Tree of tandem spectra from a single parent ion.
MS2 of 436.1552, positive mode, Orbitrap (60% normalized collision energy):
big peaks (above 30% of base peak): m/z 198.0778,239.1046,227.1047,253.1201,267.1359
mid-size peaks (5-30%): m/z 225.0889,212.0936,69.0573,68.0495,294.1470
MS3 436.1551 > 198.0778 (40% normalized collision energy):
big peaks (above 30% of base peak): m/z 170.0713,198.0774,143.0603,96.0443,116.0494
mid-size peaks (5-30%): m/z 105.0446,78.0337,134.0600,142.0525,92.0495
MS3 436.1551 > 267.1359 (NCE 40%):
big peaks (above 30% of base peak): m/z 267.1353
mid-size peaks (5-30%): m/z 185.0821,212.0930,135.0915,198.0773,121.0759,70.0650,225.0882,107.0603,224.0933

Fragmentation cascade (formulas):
C21H22N7O2S+ -(C11H14N2O2S)-> C10H8N5+
C21H22N7O2S+ -(C7H7NO2S)-> C14H15N6+
- What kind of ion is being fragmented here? [M+H]+
- Give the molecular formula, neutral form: C21H21N7O2S
- Assigned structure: O=S(=O)(c1ccccc1)N1CCCN(c2ccc3nnc(-c4cccnc4)n3n2)CC1
